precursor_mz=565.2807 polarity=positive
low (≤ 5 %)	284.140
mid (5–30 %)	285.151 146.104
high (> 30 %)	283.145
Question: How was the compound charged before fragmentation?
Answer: [2M+H]+
Question: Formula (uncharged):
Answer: C17H18N2O2
Question: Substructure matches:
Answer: amide, benzene ring, pyridine, pyrrolidine
Question: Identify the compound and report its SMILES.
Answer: O=C(c1cc[nH]c(=O)c1)N1CCCC1Cc1ccccc1
Question: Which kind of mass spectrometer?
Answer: Bruker timsTOF Pro 2
Question: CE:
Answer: 40 eV
Question: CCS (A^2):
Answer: 290.6
